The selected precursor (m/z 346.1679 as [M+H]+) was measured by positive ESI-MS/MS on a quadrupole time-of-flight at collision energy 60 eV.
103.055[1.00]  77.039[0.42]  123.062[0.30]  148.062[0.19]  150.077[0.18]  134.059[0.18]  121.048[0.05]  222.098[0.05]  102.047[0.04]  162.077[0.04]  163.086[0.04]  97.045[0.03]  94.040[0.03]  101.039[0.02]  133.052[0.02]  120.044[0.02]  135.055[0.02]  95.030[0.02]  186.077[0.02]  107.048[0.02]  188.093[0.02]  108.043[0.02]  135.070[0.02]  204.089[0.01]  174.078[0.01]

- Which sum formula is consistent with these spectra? C17H20FN5O2
- Informative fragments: 77.039 = phenyl
- Predicted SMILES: CN(CCc1ccc(F)cc1)c1ncnc2c1ncn2C(CO)CO
- Library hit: 2-(6-{[2-(4-fluorophenyl)ethyl](methyl)amino}-9H-purin-9-yl)propane-1,3-diol
